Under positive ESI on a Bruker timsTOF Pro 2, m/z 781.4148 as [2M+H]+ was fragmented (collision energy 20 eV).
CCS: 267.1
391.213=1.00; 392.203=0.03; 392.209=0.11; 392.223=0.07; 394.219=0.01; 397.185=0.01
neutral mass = 390.2056
formula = C23H26N4O2
fragments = 391.213 C23H27N4O2+
